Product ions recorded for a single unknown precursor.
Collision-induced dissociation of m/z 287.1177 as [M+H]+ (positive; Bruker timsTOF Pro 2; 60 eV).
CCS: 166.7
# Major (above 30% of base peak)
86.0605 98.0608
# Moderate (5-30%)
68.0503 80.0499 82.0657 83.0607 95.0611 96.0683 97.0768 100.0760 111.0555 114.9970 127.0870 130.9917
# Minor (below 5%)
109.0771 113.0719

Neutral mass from [M+H]+: 287.1177 - 1.0073 = 286.1104 Da.
Formula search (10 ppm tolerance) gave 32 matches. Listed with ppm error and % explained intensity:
C11H15F5N2O -0.1 ppm, 98%
C19H14N2O -0.7 ppm, 93%
C11H18N4O3S +1.6 ppm, 100%
C13H19ClN2O3 +7.0 ppm, 98%
C13H16F2N2O3 -8.7 ppm, 96%
Although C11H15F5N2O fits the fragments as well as C11H18N4O3S does, the formula is C11H18N4O3S (+1.6 ppm, RDBE 5).
Fragment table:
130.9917 C3H3N2O2S+, loss of C8H16N2O
127.0870 C6H11N2O+, loss of C5H8N2O2S
100.0760 C5H10NO+, loss of C6H9N3O2S
98.0608 C5H8NO+, loss of C6H11N3O2S
97.0768 C5H9N2+, loss of C6H10N2O3S
96.0683 C5H8N2+, loss of C6H11N2O3S
86.0605 C4H8NO+, loss of C7H11N3O2S
83.0607 C4H7N2+, loss of C7H12N2O3S
68.0503 C4H6N+, loss of C7H13N3O3S
Bond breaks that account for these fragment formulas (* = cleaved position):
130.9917 *n1nccc1S(*)(=O)=O
127.0870 *N1CCOC2CNCC21
100.0760 *COC1CNCC1*
98.0608 *COC1CNCC1*
These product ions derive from CCn1nccc1S(=O)(=O)N1CCOC2CNCC21, molecular formula C11H18N4O3S.
